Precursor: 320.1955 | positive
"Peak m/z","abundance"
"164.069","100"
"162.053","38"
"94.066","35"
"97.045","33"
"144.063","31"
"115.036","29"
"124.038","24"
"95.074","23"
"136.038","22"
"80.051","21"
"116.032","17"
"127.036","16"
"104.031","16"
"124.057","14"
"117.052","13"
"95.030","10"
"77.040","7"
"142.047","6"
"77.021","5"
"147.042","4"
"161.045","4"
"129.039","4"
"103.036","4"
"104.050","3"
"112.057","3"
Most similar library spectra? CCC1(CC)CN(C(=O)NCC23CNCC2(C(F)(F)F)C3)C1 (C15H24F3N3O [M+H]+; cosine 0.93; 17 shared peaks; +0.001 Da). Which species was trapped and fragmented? [M+H]+. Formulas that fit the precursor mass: C12H25F4N3O2 (-0.2 ppm), C15H24F3N3O (+3.4 ppm), C13H21N9O (+4.1 ppm), C13H29N5S2 (+5.6 ppm), C15H30NO4P (-9.5 ppm); 16 CHNOPSFCl formulas within 10 ppm. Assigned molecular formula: C15H24F3N3O. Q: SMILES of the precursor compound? CC1(C)CN(C(=O)NCC23CNCC2(C(F)(F)F)C3)C1(C)C. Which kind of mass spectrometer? Bruker timsTOF Pro 2. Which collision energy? 60 eV. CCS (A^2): 172.0.
